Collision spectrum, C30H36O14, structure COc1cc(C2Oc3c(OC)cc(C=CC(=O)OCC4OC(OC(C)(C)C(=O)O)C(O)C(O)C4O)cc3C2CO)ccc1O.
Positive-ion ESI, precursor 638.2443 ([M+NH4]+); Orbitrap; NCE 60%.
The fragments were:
137.060:100% (C8H9O2+);
147.044:60% (C9H7O2+);
201.055:72% (C12H9O3+);
233.060:21% (C16H9O2+);
234.068:24% (C16H10O2+);
249.091:19% (C17H13O2+);
262.063:37% (C17H10O3+);
265.086:31% (C17H13O3+);
277.086:46% (C18H13O3+);
290.058:67%;
292.073:18% (C18H12O4+);
305.081:38% (C19H13O4+)
